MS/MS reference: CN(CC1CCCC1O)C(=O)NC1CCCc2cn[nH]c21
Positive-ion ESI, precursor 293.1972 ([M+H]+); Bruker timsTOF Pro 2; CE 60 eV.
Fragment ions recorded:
productMz 79.039 | i 9
productMz 79.043 | i 8
productMz 81.059 | i 14
productMz 94.065 | i 50
productMz 112.114 | i 53
productMz 121.075 | i 100
